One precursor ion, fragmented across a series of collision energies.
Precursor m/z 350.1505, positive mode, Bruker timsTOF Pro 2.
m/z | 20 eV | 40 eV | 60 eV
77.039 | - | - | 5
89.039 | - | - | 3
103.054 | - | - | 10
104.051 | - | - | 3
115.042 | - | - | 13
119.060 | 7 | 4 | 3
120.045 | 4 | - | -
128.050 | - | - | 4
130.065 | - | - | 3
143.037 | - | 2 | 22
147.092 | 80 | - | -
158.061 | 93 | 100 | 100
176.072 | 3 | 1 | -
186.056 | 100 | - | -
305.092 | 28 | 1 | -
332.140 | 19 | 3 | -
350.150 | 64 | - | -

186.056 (C11H8NO2+) dominates at low energy and 158.061 (C10H8NO+) at high energy.
1. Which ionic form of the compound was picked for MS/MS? [M+H]+
2. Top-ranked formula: C20H19N3O3
3. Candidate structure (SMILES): C(C)NC(=O)c1cccc(NC(=O)c2ccc3cc(OC)ccc3n2)c1
